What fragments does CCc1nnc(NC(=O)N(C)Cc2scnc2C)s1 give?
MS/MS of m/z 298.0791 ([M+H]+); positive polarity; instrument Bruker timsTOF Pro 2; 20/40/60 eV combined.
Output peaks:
mz,intensity,formula
69.0095,22,C2HN2O+
73.0118,33,
85.0117,39,
100.0223,765,C4H6NS+
100.9810,26,
112.0224,331,C5H6NS+
113.0191,91,
130.0443,35,C4H8N3S+
143.0644,999,C6H11N2S+
156.0234,672,C5H6N3OS+
187.0651,25,C6H11N4OS+
298.0793,54,C11H16N5OS2+
Ion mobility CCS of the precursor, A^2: 171.3
